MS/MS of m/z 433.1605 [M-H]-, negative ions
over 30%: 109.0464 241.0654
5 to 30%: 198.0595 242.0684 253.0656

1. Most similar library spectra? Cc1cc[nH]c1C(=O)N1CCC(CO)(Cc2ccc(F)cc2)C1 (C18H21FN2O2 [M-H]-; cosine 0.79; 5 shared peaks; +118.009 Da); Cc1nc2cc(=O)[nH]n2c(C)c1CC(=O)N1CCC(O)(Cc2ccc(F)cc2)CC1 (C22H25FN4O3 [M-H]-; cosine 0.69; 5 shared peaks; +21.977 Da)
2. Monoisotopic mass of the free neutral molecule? 434.1676
3. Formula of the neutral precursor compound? C22H27FN2O4S
4. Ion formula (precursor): C22H26FN2O4S-
5. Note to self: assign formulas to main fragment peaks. 241.0654 C10H13N2O3S-, 198.0595 C9H12NO2S-, 109.0464 C7H6F-
6. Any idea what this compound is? 3-{4-[(2-fluorophenyl)methyl]-4-hydroxypiperidine-1-carbonyl}-N-(propan-2-yl)benzene-1-sulfonamide
7. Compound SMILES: CC(C)NS(=O)(=O)c1cccc(C(=O)N2CCC(O)(Cc3ccccc3F)CC2)c1
8. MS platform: Bruker timsTOF Pro 2
9. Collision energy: 40 eV
10. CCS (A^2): 195.7
